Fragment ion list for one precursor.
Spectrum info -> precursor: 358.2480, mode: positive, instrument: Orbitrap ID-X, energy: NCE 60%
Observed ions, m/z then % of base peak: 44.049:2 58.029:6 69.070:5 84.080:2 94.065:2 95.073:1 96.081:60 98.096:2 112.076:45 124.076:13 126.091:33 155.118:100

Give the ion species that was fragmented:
[M+H]+
Anyone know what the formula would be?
C21H31N3O2
Deduced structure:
C1CC(Cc2ccccc2)CCN1C(=O)CN1CCC(C(=O)NC)CC1
